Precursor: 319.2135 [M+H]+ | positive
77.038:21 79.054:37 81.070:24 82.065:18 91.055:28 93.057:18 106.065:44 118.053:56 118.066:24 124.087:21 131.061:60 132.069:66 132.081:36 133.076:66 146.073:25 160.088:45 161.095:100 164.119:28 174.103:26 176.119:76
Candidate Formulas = C17H26N4O2 (+2.0 ppm), C15H31N2O3P (-3.2 ppm), C12H27ClN8 (+4.7 ppm), C15H25F3N4 (+9.7 ppm); 13 CHNOPSFCl formulas within 10 ppm
Formula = C17H26N4O2
Smiles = CN(C)c1ccc(C2CCCN2C(=O)C2CCC(O)CC2)nn1
Instrument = Bruker timsTOF Pro 2
Collision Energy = 60 eV
Ccs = 181.6
